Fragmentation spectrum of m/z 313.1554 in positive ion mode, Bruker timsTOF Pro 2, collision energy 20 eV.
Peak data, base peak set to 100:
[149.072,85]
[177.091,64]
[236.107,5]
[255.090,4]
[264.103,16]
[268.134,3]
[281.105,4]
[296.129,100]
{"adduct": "[M+H]+", "candidate_formulas": "C18H20N2O3 (+2.3 ppm), C15H27ClF2S (-2.8 ppm), C18H23ClF2 (+8.0 ppm), C11H25FN4OS2 (+8.8 ppm), C11H25N2O6P (+9.9 ppm); 36 CHNOPSFCl formulas within 10 ppm", "formula": "C18H20N2O3", "smiles": "COc1cc(CNc2cccc(C(N)=O)c2)c2c(c1)CC(C)O2", "name": "3-{[(5-methoxy-2-methyl-2,3-dihydro-1-benzofuran-7-yl)methyl]amino}benzamide"}
